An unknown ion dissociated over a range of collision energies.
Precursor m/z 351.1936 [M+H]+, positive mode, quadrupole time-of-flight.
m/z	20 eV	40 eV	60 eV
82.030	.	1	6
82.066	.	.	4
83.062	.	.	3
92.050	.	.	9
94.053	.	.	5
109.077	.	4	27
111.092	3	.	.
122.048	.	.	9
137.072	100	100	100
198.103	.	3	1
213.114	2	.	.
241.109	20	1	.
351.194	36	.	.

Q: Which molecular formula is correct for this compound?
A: C19H22N6O
Q: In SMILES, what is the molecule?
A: CCc1nn(C)cc1C(=O)N1CCCC1c1nc(-c2ccccc2)n[nH]1
